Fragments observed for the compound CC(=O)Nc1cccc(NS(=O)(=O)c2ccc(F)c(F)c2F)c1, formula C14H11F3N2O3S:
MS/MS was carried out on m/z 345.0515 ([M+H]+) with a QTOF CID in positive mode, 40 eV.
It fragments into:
+++ > 30 %: 80.0498; 107.0607; 108.0684; 192.0826
++ 5–30 %: 108.0447; 122.0605; 149.0712; 164.0865; 303.0420
+ ≤ 5 %: 81.0338; 94.0650; 121.0764; 132.0686
